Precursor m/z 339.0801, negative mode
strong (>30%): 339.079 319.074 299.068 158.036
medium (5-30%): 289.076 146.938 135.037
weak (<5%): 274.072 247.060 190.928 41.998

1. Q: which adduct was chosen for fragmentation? [M-H]-
2. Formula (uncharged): C16H10F2N6O
3. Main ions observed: 319.074 C16H8FN6O-; 299.068 C16H7N6O-
4. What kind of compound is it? Benzenoids > Benzene and substituted derivatives > Aniline and substituted anilines
5. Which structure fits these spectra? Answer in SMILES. Fc1ccccc1Nc1nc2nonc2nc1Nc1ccccc1F
6. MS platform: Orbitrap ID-X
7. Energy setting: 20% (normalized)
